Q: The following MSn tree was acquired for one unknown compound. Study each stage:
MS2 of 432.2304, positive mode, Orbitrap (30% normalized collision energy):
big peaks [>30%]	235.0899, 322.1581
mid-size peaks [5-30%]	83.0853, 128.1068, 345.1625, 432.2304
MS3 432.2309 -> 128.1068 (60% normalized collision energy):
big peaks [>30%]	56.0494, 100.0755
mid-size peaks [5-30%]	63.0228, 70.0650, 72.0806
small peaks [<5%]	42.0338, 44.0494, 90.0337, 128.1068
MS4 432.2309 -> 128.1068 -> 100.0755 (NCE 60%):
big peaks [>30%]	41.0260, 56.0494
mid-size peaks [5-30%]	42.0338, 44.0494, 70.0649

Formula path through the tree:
C23H34N3O3S+ -(C16H20N2O2S)-> C7H14NO+ -(C2H4)-> C5H10NO+
{"adduct": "[M+H]+", "formula": "C23H33N3O3S", "smiles": "CCOc1cccc2sc(N(CCCN3CCOCC3)C(=O)C3CCCCC3)nc12"}
